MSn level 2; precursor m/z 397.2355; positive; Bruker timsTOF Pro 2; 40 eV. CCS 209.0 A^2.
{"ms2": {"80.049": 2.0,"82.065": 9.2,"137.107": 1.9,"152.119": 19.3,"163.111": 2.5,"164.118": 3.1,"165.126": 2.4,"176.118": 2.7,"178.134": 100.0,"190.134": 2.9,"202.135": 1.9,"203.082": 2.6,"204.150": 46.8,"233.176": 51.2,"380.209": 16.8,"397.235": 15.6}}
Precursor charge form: [M+H]+
Candidate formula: C21H28N6O2
Notes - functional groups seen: amide; tertiary amine; benzene ring; piperazine; pyrimidine
Structural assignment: Cc1cc(N2CCN(CC(=O)Nc3ccccc3C(N)=O)CC2)nc(C(C)C)n1
